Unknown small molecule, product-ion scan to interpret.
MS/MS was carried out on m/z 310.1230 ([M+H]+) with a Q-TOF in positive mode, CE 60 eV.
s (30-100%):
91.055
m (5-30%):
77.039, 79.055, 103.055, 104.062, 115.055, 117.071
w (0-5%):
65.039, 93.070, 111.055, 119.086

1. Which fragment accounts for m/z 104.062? C8H8+
2. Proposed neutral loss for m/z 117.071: C5H11N3O3S
3. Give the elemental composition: C14H19N3O3S
4. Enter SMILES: Cc1noc(CCNS(=O)(=O)c2ccc(C(C)C)cc2)n1
5. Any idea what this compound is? N-[2-(3-methyl-1,2,4-oxadiazol-5-yl)ethyl]-4-(propan-2-yl)benzene-1-sulfonamide
